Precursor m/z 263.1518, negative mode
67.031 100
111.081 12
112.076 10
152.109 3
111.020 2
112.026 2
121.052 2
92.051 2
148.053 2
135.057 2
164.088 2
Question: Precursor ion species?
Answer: [M-H]-
Question: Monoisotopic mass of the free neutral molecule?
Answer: 264.1586
Question: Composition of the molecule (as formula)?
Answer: C13H20N4O2
Question: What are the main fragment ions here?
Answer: 112.076 C6H10NO-, 67.031 C3H3N2-
Question: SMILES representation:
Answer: CC(Cn1cccn1)(NC(=O)C1CCCC1)C(N)=O
Question: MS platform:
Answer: Bruker timsTOF Pro 2
Question: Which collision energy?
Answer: 60 eV
Question: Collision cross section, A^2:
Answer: 161.1
